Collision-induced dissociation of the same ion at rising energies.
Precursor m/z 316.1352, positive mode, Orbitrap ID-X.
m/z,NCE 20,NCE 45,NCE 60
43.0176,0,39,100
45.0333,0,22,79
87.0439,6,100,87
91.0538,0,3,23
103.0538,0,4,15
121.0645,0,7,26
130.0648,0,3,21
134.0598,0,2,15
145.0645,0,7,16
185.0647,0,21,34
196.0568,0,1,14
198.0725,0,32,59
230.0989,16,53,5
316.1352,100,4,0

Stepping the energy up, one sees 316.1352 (C15H20F2NO4+) lose its lead to 43.0176 (C2H3O+).
- Adduct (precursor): [M+H]+
- Top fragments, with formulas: 230.0989 C11H14F2NO2+, 198.0725 C10H10F2NO+, 196.0568 C10H8F2NO+, 185.0647 C9H9F2NO+, 145.0645 C10H9O+, 134.0598 C8H8NO+, 130.0648 C9H8N+, 121.0645 C8H9O+
- What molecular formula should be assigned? C15H19F2NO4
- Molecular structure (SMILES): O=C(O)CCCN1CCOC(c2ccc(OC(F)F)cc2)C1
